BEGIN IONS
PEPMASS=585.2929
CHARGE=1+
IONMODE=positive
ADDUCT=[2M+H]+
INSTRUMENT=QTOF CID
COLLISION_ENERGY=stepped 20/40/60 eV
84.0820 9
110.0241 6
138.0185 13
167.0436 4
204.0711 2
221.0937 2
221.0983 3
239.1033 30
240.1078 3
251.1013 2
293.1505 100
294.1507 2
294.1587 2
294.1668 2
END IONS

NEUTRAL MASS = 292.1423
FORMULA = C15H20N2O4
FRAGMENTS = 293.1505 C15H21N2O4+, 239.1033 C11H15N2O4+, 167.0436 C7H7N2O3+, 138.0185 C6H4NO3+, 110.0241 C5H4NO2+, 84.0820 C5H10N+
GROUPS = amide; pyridine; piperidine
SMILES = O=C(c1cc(O)cc(O)n1)N1CCCC(OCC2CC2)C1
